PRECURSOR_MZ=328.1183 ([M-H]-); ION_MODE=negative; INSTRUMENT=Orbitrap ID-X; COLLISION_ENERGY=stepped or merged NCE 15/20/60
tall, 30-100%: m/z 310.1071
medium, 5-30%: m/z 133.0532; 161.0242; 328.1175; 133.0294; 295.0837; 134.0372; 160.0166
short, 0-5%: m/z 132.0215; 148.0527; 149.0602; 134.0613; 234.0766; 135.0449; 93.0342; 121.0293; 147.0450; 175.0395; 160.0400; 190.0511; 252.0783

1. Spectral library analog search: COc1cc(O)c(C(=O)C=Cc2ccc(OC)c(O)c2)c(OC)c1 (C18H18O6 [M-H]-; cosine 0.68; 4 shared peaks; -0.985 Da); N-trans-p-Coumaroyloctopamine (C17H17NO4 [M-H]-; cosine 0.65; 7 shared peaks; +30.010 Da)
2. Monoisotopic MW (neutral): 329.1263
3. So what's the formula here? C18H19NO5
4. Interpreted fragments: 310.1071 C18H16NO4-, 295.0837 C17H13NO4-, 161.0242 C9H5O3-, 160.0166 C9H4O3-, 134.0372 C8H6O2-, 133.0532 C8H7NO-, 133.0294 C8H5O2-
5. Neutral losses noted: H2O (water) to 310.1071
6. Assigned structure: COc1cc(C=CC(=O)NCC(O)c2ccc(O)cc2)ccc1O
7. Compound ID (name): N-Feruloyloctopamine
8. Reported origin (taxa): Solanum melongena, Caroxylon tetrandrum, Solanum tuberosum and others
